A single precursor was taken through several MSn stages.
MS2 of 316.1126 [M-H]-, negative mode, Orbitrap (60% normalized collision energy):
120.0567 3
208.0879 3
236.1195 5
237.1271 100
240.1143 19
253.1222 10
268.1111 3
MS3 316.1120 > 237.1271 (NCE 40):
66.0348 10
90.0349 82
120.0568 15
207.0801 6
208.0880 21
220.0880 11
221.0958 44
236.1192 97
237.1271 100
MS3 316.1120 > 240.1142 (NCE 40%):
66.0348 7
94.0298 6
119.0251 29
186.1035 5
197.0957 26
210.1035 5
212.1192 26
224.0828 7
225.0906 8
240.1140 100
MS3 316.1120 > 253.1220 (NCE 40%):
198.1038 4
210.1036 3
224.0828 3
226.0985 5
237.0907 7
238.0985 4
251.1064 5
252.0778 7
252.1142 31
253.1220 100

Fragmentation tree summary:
C16H18N3O2S- -(CH3O2S)-> C15H15N3-
Question: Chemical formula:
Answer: C16H19N3O2S
Question: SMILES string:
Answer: c1cc(S(C)(=O)=O)ccc1Nc1cc(CC)nc(C2CC2)n1
